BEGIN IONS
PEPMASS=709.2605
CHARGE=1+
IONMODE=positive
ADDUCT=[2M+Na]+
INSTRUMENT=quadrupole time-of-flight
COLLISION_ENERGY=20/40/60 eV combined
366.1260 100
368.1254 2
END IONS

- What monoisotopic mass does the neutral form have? 343.1354
- Suggest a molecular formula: C18H21N3O2S
